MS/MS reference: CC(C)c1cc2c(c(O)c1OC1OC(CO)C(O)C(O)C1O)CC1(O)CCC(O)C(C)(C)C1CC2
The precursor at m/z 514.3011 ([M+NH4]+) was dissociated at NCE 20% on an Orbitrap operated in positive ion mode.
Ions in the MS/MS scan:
(191.107, 5.4) [C12H15O2+]
(215.107, 4.7) [C14H15O2+]
(299.201, 67.3) [C20H27O2+]
(317.212, 100.0) [C20H29O3+]
